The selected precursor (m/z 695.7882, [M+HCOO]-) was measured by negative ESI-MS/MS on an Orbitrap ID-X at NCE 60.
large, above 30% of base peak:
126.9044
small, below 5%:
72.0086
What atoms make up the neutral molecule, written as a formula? C15H12I3NO4. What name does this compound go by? liothyronine. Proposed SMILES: NC(Cc1cc(I)c(Oc2ccc(O)c(I)c2)c(I)c1)C(=O)O. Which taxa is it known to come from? Homo sapiens.
